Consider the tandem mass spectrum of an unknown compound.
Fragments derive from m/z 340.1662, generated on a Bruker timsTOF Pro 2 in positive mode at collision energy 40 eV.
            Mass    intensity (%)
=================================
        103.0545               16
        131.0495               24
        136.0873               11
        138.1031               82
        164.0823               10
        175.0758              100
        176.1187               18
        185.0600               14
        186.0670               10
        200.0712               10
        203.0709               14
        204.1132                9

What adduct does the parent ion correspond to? [M+H]+
Proposed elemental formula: C19H21N3O3
Annotated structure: Cc1c(C2CC2)n[nH]c1NC(=O)C1CC1c1ccc2c(c1)OCCO2
Compound: N-(3-cyclopropyl-4-methyl-1H-pyrazol-5-yl)-2-(2,3-dihydro-1,4-benzodioxin-6-yl)cyclopropane-1-carboxamide
